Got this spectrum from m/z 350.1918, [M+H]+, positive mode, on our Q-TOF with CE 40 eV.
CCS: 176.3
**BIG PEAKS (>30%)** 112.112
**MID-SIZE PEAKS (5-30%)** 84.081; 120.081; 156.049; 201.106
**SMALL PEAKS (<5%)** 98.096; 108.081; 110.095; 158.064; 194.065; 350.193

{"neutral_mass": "349.1824", "fragments": "201.106 C9H17N2OS+, 112.112 C7H14N+, 84.081 C5H10N+", "formula": "C18H27N3O2S", "smiles": "CCN1CCCC(NC(=O)CSCC(=O)Nc2ccc(C)cc2)C1"}
